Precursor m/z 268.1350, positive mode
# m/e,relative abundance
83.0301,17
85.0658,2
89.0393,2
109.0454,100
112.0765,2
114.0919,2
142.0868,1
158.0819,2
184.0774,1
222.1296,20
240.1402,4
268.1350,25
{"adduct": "[M+H]+", "neutral_mass": "267.1271", "formula": "C14H18FNO3", "neutral_losses": "CO (carbon monoxide) to 240.1402; CH2O2 (formic acid (or H2O + CO)) to 222.1296", "smiles": "O=C(O)CN(Cc1cccc(F)c1)CC1CCCO1", "instrument": "Bruker timsTOF Pro 2", "collision_energy": "20/40/60 eV combined", "ccs": "158.3"}
